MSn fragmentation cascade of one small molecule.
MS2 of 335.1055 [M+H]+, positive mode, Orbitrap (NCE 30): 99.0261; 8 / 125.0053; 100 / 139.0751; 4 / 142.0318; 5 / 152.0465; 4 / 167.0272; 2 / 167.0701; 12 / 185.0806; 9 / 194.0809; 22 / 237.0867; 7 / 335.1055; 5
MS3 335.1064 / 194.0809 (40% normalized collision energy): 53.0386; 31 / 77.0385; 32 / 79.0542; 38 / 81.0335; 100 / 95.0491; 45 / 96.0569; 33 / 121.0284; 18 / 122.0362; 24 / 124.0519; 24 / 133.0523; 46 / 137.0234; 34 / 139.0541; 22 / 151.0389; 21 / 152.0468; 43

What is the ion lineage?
C16H19N2O4S+, minus C6H7NOS gives C10H12NO3+
formula	C16H18N2O4S
smiles	COc1cc(C=NNC(=O)c2sccc2C)cc(OC)c1OC
